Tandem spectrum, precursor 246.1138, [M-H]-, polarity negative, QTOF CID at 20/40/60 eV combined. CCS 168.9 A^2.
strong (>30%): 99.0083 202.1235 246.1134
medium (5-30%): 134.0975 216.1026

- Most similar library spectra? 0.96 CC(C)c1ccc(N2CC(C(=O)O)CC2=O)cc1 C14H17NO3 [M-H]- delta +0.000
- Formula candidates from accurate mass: C14H17NO3 (+0.9 ppm), C7H17N7OS (-1.8 ppm), C11H18FNO4 (-3.7 ppm), C9H18ClN5O (+4.4 ppm), C8H18N5O2P (+5.1 ppm); 9 CHNOPSFCl formulas within 10 ppm
- Provide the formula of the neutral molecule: C14H17NO3
- Which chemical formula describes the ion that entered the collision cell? C14H16NO3-
- Which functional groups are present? carboxylic acid, lactam, benzene ring
- Title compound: 5-oxo-1-(4-propylphenyl)pyrrolidine-3-carboxylic acid
- Output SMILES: C1C(=O)N(c2ccc(CCC)cc2)CC1C(=O)O
